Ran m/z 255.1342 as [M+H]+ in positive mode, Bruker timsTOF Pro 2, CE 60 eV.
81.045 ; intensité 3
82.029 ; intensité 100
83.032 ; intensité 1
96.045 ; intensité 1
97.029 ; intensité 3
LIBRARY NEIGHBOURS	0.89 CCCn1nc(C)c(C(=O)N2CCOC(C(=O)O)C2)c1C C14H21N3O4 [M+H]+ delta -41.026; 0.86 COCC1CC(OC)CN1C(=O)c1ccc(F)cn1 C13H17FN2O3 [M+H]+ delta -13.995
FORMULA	C12H18N2O4
FRAGMENTS	82.029 C4H4NO+
SMILES	CCC(C)N(CC(=O)O)C(=O)c1c(C)noc1C
